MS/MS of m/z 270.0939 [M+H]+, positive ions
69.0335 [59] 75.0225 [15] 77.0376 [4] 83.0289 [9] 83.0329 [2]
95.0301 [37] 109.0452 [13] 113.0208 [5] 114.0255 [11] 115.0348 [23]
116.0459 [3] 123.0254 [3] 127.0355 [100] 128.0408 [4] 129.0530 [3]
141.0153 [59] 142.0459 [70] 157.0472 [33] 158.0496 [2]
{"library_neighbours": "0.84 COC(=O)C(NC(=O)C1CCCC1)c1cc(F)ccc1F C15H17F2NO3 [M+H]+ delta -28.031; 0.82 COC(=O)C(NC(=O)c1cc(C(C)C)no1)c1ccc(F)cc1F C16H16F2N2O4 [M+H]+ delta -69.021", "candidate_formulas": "C13H13F2NO3 (+1.0 ppm), C9H12FN7S (+2.7 ppm), C16H15NOS (-3.0 ppm), C8H14ClF2N5O (+4.2 ppm), C16H12FNO2 (+5.3 ppm); 23 CHNOPSFCl formulas within 10 ppm", "formula": "C13H13F2NO3", "precursor_ion": "C13H14F2NO3+", "fragments": "142.0459 C7H6F2N+, 141.0153 C7H3F2O+, 127.0355 C7H5F2+, 115.0348 C6H5F2+, 114.0255 C6H4F2+, 109.0452 C7H6F+, 75.0225 C6H3+, 69.0335 C4H5O+", "diagnostic_ions": "109.0452 = fluorobenzyl, 77.0376 = phenyl", "smiles": "COC(=O)C(NC(=O)C1CC1)c1cc(F)ccc1F", "name": "methyl 2-(cyclopropylformamido)-2-(2,5-difluorophenyl)acetate", "instrument": "Bruker timsTOF Pro 2", "collision_energy": "60 eV", "ccs": "154.9"}
